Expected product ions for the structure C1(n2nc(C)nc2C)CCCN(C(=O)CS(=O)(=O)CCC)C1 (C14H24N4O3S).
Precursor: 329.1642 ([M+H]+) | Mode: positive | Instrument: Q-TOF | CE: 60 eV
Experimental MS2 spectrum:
| m/z | rel. int. | ion |
|---|---|---|
| 84.0815 | 100 | C5H10N+ |
| 98.0721 | 48 | C4H8N3+ |
| 82.0660 | 23 | C5H8N+ |
| 83.0733 | 14 | C5H9N+ |
| 68.0503 | 12 | C4H6N+ |
| 110.0610 | 10 | C6H8NO+ |
| 125.0842 | 5 |  |
| 67.0554 | 3 | C5H7+ |
| 97.0885 | 3 | C6H11N+ |
| 96.0821 | 2 | C6H10N+ |
